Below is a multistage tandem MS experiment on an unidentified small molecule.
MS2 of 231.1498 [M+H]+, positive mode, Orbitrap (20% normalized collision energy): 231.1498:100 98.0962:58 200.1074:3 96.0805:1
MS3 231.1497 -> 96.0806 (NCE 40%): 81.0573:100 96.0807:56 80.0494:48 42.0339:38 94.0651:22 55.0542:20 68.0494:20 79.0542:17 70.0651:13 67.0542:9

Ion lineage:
C14H19N2O+ -(C8H9NO)-> C6H10N+
Based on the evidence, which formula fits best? C14H18N2O
Please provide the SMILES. CN1CCC(c2c[nH]c3ccc(O)cc23)CC1
